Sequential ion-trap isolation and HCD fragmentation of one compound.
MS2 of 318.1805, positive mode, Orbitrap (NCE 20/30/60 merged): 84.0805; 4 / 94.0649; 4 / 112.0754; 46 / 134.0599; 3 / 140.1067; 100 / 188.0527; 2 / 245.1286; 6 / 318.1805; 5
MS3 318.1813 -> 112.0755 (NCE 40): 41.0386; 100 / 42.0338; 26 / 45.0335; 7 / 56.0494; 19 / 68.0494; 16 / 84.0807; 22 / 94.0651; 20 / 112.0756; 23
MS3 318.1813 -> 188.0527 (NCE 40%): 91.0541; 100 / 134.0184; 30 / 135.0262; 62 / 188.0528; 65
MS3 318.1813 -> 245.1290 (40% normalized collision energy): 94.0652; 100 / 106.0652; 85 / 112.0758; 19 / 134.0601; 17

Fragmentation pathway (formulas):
C17H24N3O3+ -(C11H14N2O2)-> C6H10NO+
C17H24N3O3+ -(C3H7NO)-> C14H17N2O2+
- Adduct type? [M+H]+
- So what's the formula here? C17H23N3O3
- Write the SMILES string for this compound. CNC(=O)c1cccc(NC(=O)C2(N3CCOCC3)CCC2)c1
